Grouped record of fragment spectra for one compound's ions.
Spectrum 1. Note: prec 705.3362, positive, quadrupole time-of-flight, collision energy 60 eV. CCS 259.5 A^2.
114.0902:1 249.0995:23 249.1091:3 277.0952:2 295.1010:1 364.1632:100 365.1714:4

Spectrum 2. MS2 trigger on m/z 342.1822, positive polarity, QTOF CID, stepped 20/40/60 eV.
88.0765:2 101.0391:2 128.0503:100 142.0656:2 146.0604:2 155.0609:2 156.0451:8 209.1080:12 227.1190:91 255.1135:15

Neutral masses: 341.1735 from 705.3362 as [2M+Na]+; 341.1749 from 342.1822 as [M+H]+.
Best-fit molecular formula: C19H23N3O3. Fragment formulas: from the [2M+Na]+ precursor, 364.1632 C19H23N3NaO3+; 249.0995 C14H14N2NaO+. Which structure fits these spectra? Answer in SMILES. CC(C)C(NC(=O)c1nccc2ccccc12)C(=O)N1CCOCC1.
